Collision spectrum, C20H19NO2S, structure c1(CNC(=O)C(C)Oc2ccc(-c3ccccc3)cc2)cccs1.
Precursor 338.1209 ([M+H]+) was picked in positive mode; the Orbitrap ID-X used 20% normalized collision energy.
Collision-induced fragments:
[97.010:999][C5H5S+]  [197.096:787][C14H13O+]  [56.049:492][C3H6N+]  [226.123:83][C15H16NO+]  [254.118:63][C16H16NO2+]  [44.049:56][C2H6N+]  [225.091:37][C15H13O2+]  [183.080:36][C13H11O+]
